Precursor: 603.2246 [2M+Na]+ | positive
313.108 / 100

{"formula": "C14H15FN4O2", "fragments": "313.108 C14H15FN4NaO2+", "instrument": "Bruker timsTOF Pro 2", "collision_energy": "20 eV", "ccs": "241.1"}
